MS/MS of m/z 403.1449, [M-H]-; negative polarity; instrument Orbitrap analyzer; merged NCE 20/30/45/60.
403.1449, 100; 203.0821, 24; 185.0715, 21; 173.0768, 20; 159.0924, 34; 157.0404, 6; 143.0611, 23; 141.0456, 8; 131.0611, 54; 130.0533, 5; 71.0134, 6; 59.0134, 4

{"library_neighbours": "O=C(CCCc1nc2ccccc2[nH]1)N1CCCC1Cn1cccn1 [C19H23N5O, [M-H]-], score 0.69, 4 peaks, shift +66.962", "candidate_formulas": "C24H21FN2O3 (-3.6 ppm), C16H23ClF2N6O2 (-4.3 ppm), C18H26ClF5O2 (-4.9 ppm); 76 CHNOPSFCl formulas within 5 ppm", "formula": "C24H21FN2O3", "diagnostic_ions": "59.0134 = acetate or sugar cross-ring ion", "class": "Naphthalenes", "groups": "carboxylic acid; amide; nitrile; benzene ring; aryl fluoride", "smiles": "CC(C(=O)Nc1cc(C#N)ccc1CCCC(=O)O)c1ccc(F)c2ccccc12", "name": "ONO-AE3-208"}
